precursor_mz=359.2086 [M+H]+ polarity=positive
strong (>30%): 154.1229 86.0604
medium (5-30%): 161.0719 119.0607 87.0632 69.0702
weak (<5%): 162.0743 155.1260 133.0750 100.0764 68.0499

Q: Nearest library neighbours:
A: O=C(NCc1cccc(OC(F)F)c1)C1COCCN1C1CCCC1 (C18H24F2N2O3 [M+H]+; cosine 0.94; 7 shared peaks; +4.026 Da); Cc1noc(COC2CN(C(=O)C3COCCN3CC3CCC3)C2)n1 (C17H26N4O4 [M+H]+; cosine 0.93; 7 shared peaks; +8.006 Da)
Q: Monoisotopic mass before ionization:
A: 358.2005
Q: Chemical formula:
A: C19H26N4O3
Q: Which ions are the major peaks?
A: 161.0719 C9H9N2O+; 154.1229 C9H16NO+; 86.0604 C4H8NO+
Q: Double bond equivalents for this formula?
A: 9
Q: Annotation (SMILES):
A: O=C(NCCn1c(=O)[nH]c2ccccc21)C1COCCN1CC1CCC1
Q: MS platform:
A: Bruker timsTOF Pro 2
Q: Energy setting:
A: 60 eV
Q: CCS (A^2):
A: 189.6
